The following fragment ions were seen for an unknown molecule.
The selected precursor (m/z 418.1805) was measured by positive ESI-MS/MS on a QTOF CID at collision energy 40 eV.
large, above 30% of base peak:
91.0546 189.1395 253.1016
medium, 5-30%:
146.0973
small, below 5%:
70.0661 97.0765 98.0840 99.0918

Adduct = [M+H]+
Precursor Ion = C21H28N3O4S+
Formula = C21H27N3O4S
Name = N-(2-methoxyphenyl)-3-(4-phenylmethanesulfonylpiperazin-1-yl)propanamide
Smiles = COc1ccccc1NC(=O)CCN1CCN(S(=O)(=O)Cc2ccccc2)CC1
